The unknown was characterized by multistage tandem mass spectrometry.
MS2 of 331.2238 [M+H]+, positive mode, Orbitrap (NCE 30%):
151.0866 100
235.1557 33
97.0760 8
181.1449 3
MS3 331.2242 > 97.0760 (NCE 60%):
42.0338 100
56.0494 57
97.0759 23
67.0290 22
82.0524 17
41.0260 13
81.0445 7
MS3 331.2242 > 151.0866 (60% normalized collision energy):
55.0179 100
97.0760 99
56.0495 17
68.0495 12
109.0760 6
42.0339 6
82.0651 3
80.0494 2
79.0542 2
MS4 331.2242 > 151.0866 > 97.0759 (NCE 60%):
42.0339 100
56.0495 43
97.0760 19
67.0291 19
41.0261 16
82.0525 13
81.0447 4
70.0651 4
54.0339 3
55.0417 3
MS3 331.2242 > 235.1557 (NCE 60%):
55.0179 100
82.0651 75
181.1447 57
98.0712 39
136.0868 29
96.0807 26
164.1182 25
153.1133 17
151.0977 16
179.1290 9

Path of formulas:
C17H27N6O+ -(C12H18N4O)-> C5H9N2+
C17H27N6O+ -(C9H16N4)-> C8H11N2O+ -(C3H2O)-> C5H9N2+
C17H27N6O+ -(C5H8N2)-> C12H19N4O+
Formula	C17H26N6O
Smiles	CCn1cnnc1C1CCN(C(=O)CCn2nc(C)cc2C)CC1
Name	3-(3,5-DIMETHYL-1H-PYRAZOL-1-YL)-1-[4-(4-ETHYL-4H-1,2,4-TRIAZOL-3-YL)PIPERIDIN-1-YL]PROPAN-1-ONE
